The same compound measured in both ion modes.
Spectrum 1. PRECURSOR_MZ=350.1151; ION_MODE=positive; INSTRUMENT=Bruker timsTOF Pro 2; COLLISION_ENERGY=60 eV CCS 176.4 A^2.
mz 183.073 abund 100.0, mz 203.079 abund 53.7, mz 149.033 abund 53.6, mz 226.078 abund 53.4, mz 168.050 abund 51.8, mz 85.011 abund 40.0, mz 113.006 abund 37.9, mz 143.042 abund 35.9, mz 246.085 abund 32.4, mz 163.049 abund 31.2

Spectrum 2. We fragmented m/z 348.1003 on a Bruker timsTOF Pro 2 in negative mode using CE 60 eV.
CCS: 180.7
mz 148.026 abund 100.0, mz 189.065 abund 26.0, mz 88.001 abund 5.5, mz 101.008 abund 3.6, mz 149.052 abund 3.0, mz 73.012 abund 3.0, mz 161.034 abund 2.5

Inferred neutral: 349.1078 from 350.1151 as [M+H]+; 349.1076 from 348.1003 as [M-H]-
- State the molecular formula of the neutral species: C14H18F3N3O2S
- For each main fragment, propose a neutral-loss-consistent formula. from the [M-H]- precursor, 189.065 C8H8F3N2-
- Which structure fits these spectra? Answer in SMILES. C1Cc2nc(C(F)(F)F)cn2CC1CNC(=O)C1(O)CCSC1
